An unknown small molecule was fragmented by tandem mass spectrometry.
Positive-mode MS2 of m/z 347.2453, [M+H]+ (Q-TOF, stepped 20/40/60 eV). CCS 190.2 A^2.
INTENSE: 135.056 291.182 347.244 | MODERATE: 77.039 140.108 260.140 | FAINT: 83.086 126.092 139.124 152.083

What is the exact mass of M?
346.2369
State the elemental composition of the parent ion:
C19H31N4O2+
Q: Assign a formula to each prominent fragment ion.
291.182 C15H23N4O2+; 260.140 C14H18N3O2+; 135.056 C7H7N2O+
Which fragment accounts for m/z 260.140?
C14H18N3O2+
What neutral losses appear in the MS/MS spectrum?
C4H8 (butene) to 291.182
Provide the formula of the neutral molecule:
C19H30N4O2
What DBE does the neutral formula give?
7
Contained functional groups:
amide; pyrazole
Annotated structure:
CNC(=O)C1CCC(NC(=O)c2cc(C3CC3)n(C(C)(C)C)n2)CC1
